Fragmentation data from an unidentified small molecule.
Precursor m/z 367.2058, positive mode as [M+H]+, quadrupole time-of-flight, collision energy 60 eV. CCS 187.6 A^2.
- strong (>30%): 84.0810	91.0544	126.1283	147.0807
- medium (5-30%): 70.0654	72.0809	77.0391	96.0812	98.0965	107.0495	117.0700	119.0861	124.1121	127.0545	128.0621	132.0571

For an [M+H]+ ion, the uncharged species has mass 367.2058 - 1.0073 = 366.1985 Da.
There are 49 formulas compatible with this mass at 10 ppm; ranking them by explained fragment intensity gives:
C19H28ClFN4 -0.4 ppm, 100%
C17H24F2N6O +1.5 ppm, 100%
C19H30N2O3S +2.2 ppm, 100%
C16H26N6O4 -8.3 ppm, 100%
Both C19H30N2O3S and C16H26N6O4 account for the product ions equally. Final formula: C19H30N2O3S (+2.2 ppm, RDBE 6).
Major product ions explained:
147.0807 C10H11O+, loss of C9H20N2O2S
128.0621 C10H8+, loss of C9H23N2O3S
126.1283 C8H16N+, loss of C11H15NO3S
119.0861 C9H11+, loss of C10H20N2O3S
98.0965 C6H12N+, loss of C13H19NO3S
91.0544 C7H7+, loss of C12H24N2O3S; benzyl/tropylium
84.0810 C5H10N+, loss of C14H21NO3S; tetrahydropyridinium (piperidine type)
Possible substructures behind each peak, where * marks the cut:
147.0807 *CCc1ccc2c(c1)CCO2
126.1283 *C1CCN(CCC)CC1
Note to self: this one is c1cc(CCS(=O)(=O)N(C)C2CCN(CCC)CC2)cc2c1OCC2, C19H30N2O3S.
